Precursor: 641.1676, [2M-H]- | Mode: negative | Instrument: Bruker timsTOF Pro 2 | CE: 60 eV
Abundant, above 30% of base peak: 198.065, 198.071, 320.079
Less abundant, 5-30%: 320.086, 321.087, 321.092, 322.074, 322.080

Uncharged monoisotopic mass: 321.0880
Give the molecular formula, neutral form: C15H16ClN3O3
Can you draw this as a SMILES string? O=C(O)C(C)CNC(=O)c1cn(C)nc1-c1ccccc1Cl
